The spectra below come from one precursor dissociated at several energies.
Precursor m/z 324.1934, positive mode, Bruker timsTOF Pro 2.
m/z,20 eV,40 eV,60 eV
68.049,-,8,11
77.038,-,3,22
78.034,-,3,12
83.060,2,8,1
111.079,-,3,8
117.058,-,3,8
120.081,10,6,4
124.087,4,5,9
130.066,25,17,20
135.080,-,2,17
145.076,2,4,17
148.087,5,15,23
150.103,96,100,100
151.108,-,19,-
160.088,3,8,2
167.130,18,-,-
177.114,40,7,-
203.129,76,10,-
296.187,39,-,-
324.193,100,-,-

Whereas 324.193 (C17H22N7+) is the most intense fragment under gentle conditions, 150.103 (C8H12N3+) prevails under harsh ones.
1. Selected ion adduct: [M+H]+
2. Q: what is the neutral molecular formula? C17H21N7
3. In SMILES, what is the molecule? CCc1nc2n(n1)CC(NCc1cn(-c3ccccc3)nn1)CC2
